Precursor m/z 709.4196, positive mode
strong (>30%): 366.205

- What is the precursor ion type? [2M+Na]+
- Mass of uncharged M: 343.2147
- Molecular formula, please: C21H29NO3
- Instrument: Bruker timsTOF Pro 2
- Energy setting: 20/40/60 eV combined
- Collision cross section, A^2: 266.3
